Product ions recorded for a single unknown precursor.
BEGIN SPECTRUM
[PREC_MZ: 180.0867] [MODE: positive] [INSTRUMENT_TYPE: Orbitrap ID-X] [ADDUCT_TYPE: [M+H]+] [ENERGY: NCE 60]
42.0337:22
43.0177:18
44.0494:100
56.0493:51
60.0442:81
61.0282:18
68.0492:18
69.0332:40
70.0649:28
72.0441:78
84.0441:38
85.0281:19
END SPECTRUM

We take [M+H]+, so the intact neutral weighs 180.0867 - 1.0073 = 179.0794 Da.
Against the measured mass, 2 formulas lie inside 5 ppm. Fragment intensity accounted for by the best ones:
C6H13NO5 +0.3 ppm, 77%
C7H17NS2 -4.6 ppm, 39%
The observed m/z 60.0442 matches C2H6NO+, which is contained in C6H13NO5 and absent from C7H17NS2.
Result: C6H13NO5 explains the most MS/MS signal at +0.3 ppm, RDBE 1.
What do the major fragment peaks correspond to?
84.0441 C4H6NO+, loss of C2H8O4
72.0441 C3H6NO+, loss of C3H8O4
69.0332 C4H5O+, loss of C2H9NO4
60.0442 C2H6NO+, loss of C4H8O4
56.0493 C3H6N+, loss of C3H8O5
44.0494 C2H6N+, loss of C4H8O5
42.0337 C2H4N+, loss of C4H10O5
Fragments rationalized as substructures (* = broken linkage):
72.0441 *C(*)C(N)C=O
60.0442 *C(N)C=O
Which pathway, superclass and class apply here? Carbohydrates / Aminosugars and aminoglycosides
Everything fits 2-Amino-2-deoxymannose, C6H13NO5, SMILES NC(C=O)C(O)C(O)C(O)CO.
